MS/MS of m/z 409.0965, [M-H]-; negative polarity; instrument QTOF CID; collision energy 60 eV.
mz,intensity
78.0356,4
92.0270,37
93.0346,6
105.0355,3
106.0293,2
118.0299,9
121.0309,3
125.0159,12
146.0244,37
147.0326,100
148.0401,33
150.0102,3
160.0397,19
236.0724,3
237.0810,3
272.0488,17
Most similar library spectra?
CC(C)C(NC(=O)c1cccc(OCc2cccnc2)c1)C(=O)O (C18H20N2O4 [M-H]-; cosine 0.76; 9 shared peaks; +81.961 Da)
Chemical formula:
C22H19ClN2O4
Identify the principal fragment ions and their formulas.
272.0488 C15H11ClNO2-; 160.0397 C9H6NO2-; 148.0401 C8H6NO2-; 146.0244 C8H4NO2-; 125.0159 C7H6Cl-
Give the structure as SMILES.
O=C(NC(Cc1cccc(Cl)c1)C(=O)O)c1cccc(OCc2cccnc2)c1
